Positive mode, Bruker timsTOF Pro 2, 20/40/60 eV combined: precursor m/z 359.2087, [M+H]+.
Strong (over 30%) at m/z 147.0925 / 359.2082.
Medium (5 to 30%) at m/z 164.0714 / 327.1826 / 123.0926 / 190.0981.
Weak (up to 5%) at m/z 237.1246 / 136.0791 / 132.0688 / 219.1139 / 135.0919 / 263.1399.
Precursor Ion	C19H27N4O3+
Fragments	327.1826 C18H23N4O2+; 237.1246 C12H17N2O3+; 219.1139 C12H15N2O2+; 190.0981 C10H12N3O+; 164.0714 C9H10NO2+; 147.0925 C9H11N2+; 132.0688 C8H8N2+; 123.0926 C7H11N2+
Neutral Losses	CH4O (methanol) to 327.1826
Formula	C19H26N4O3
Groups	amide, methoxy, pyrrolidine, imidazole
Smiles	COC1CC(c2nc(C)c(C)[nH]2)N(C(=O)c2noc3c2CCCCC3)C1
